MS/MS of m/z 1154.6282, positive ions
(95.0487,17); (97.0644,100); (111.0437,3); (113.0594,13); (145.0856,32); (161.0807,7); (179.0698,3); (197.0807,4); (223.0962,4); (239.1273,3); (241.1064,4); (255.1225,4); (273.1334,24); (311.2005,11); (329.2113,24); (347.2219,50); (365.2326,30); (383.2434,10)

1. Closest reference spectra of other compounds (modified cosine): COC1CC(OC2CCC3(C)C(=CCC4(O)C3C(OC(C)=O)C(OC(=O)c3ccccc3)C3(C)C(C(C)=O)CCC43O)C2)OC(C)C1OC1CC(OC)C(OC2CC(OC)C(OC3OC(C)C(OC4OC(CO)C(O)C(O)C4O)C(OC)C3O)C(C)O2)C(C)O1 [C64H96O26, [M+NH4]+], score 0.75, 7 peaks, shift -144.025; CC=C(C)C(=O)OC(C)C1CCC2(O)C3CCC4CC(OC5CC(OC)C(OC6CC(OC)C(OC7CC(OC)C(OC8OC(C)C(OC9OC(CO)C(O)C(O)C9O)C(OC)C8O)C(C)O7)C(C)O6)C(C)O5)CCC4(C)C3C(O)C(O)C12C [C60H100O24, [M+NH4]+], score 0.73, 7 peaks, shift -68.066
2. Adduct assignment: [M+NH4]+
3. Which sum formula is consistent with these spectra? C55H92O24
4. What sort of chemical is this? Steroidal glycosides
5. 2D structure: COC1CC(OC2CCC3(C)C(=CCC4(O)C3C(O)C(O)C3(C)C(C(C)O)CCC43O)C2)OC(C)C1OC1CC(OC)C(OC2CC(OC)C(OC3OC(C)C(OC4OC(CO)C(O)C(O)C4O)C(OC)C3O)C(C)O2)C(C)O1
6. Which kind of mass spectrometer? Orbitrap ID-X
7. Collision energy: 20% (normalized)
